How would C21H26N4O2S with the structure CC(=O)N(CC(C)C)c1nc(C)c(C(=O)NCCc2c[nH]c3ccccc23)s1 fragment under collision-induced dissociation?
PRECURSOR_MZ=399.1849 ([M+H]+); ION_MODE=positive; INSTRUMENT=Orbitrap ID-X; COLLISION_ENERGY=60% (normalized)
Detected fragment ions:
m/z = 57.0696, I = 0.08, ann = C4H9+
m/z = 91.0539, I = 0.03
m/z = 141.0116, I = 0.89, ann = C5H5N2OS+
m/z = 144.0806, I = 0.13, ann = C10H10N+
m/z = 197.0744, I = 1.00, ann = C9H13N2OS+
